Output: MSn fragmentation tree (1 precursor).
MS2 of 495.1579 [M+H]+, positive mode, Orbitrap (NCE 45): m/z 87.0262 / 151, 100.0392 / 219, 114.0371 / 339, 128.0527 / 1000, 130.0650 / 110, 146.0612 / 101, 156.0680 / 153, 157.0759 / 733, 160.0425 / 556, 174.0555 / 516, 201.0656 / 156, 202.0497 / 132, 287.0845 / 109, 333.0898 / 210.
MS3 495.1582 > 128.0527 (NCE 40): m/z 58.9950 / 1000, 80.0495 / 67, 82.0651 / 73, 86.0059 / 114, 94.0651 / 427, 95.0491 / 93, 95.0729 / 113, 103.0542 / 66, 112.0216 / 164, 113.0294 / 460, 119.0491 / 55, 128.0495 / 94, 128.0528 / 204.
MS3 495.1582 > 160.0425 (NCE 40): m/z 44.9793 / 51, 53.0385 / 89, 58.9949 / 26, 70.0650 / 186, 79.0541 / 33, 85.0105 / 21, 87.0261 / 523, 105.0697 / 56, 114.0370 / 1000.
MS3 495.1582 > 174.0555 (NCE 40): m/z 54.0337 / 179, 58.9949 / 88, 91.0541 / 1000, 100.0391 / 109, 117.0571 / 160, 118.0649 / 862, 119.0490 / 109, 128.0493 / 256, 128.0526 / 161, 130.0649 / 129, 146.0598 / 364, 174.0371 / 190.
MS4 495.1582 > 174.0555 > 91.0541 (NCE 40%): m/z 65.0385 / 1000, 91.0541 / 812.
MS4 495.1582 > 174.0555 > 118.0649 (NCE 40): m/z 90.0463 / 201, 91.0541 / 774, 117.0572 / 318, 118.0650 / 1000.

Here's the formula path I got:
C26H27N2O6S+ -(C20H17NO6)-> C6H10NS+
C26H27N2O6S+ -(C20H17NO4)-> C6H10NO2S+
C26H27N2O6S+ -(C16H19NO4S)-> C10H8NO2+ -(C3HNO2)-> C7H7+
C26H27N2O6S+ -(C16H19NO4S)-> C10H8NO2+ -(C2O2)-> C8H8N+
1. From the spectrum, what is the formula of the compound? C26H26N2O6S
2. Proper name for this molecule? Carindacillin
3. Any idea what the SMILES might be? CC1(C)SC2C(NC(=O)C(C(=O)Oc3ccc4c(c3)CCC4)c3ccccc3)C(=O)N2C1C(=O)O
